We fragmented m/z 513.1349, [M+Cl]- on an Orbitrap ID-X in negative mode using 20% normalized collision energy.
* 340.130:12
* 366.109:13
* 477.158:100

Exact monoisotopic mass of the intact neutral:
478.1652
What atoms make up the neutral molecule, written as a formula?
C25H23FN4O5
Fragment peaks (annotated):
477.158 C25H22FN4O5-; 366.109 C19H16N3O5-; 340.130 C18H18N3O4-
Connectivity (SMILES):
COc1ccc(CCn2c(=O)c3ncccc3n(CC(=O)Nc3ccc(F)cc3)c2=O)cc1OC
